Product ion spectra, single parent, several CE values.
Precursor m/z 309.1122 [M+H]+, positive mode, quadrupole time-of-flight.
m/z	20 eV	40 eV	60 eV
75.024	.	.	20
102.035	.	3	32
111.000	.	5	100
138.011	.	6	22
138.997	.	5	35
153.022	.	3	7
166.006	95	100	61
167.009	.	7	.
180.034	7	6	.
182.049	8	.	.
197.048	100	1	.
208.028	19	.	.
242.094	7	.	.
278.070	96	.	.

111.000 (C6H4Cl+) becomes the base peak at high energy, while 197.048 (C9H10ClN2O+) holds that role at low energy.
{"fragments": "278.070 C13H13ClN3O2+; 208.028 C9H7ClN3O+; 197.048 C9H10ClN2O+; 166.006 C8H5ClNO+; 138.997 C7H4ClO+; 138.011 C7H5ClN+; 111.000 C6H4Cl+; 102.035 C7H4N+", "formula": "C14H17ClN4O2", "smiles": "CNC(=O)c1ccc(Cl)cc1NCc1noc(C(C)C)n1", "name": "4-chloro-N-methyl-2-({[5-(propan-2-yl)-1,2,4-oxadiazol-3-yl]methyl}amino)benzamide"}
